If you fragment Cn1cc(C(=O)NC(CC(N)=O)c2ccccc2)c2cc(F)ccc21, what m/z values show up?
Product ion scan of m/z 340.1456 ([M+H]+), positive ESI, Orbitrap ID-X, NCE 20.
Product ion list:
strong (>30%): 176.0507
medium (5-30%): 281.1088 323.1191
weak (<5%): 193.0772
